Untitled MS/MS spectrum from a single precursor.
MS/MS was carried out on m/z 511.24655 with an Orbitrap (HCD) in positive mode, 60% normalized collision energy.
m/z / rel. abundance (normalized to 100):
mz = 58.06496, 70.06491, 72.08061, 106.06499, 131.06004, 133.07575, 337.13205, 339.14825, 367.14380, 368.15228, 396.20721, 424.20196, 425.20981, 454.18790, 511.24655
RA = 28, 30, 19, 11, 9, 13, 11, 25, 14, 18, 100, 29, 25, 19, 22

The [M+H]+ assignment implies a neutral mass of 511.24655 - 1.0073 = 510.2393 Da.
147 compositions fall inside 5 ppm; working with C29H30N6O3 (+2.6 ppm; RDBE 18).
Main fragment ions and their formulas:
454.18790 C26H24N5O3+, loss of C3H7N
72.08061 C4H10N+, loss of C25H21N5O3
70.06491 C4H8N+, loss of C25H23N5O3
58.06496 C3H8N+, loss of C26H23N5O3
It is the C29H30N6O3 compound drawn as CN1CCN(c2ccc3nc(-c4ccc5nc(-c6cccc(OCCCC(=O)O)c6)[nH]c5c4)[nH]c3c2)CC1.
